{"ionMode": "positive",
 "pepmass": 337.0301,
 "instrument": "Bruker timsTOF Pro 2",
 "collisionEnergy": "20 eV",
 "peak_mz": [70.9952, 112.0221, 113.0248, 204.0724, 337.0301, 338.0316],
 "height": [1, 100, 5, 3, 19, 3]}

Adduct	[M+H]+
Candidate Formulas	C9H4F4N6O4 (-0.6 ppm), C20H7F3S (+2.3 ppm), C12H11F3N2O2S2 (+4.2 ppm), C17H5F5O2 (+5.5 ppm), C10H13Cl2F3N2O3 (-8.1 ppm); 118 CHNOPSFCl formulas within 10 ppm
Formula	C12H11F3N2O2S2
Rdbe	7
Groups	sulfone, aniline nitrogen, benzene ring, thiazole, trifluoromethyl
Name	N-[(2-methyl-1,3-thiazol-4-yl)methyl]-2-trifluoromethanesulfonylaniline
Smiles	Cc1nc(CNc2ccccc2S(=O)(=O)C(F)(F)F)cs1
